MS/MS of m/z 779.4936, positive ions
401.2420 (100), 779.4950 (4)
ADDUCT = [2M+Na]+
FORMULA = C21H34N2O4
FRAGMENTS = 401.2420 C21H34N2NaO4+
INSTRUMENT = Bruker timsTOF Pro 2
COLLISION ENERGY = 20 eV
CCS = 278.6
